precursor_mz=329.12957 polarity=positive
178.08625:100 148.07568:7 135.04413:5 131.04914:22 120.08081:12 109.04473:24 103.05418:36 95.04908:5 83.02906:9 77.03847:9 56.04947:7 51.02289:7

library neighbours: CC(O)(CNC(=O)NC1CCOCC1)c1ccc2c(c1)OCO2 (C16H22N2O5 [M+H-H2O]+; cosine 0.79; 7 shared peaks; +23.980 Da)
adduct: [M+H-H2O]+
formula: C18H19FN2O4
diagnostic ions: 109.04473 = fluorobenzyl, 77.03847 = phenyl
smiles: CC(O)(CNC(=O)NCc1ccc(F)cc1)c1ccc2c(c1)OCO2
instrument: Orbitrap ID-X, MSn scans merged into one pseudo-MS2
collision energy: NCE 20/30/40/60 merged
